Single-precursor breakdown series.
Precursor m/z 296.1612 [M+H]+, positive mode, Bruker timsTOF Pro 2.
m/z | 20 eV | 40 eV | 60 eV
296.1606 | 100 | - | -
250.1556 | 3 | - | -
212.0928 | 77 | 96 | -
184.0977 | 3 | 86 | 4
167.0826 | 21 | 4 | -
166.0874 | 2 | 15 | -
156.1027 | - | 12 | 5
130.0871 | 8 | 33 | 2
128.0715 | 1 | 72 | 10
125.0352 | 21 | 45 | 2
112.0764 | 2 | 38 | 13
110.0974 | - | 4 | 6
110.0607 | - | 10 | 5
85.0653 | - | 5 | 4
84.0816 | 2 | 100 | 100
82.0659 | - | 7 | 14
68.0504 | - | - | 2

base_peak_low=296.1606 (C14H22N3O4+); base_peak_high=84.0816 (C5H10N+)
Q: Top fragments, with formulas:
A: 184.0977 C9H14NO3+; 167.0826 C8H11N2O2+; 166.0874 C9H12NO2+; 156.1027 C8H14NO2+; 130.0871 C6H12NO2+; 128.0715 C6H10NO2+; 125.0352 C5H5N2O2+; 112.0764 C6H10NO+
Q: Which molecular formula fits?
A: C14H21N3O4
Q: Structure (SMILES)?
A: CC(C)c1noc(CCC(=O)N2CCC(C)(C(=O)O)C2)n1
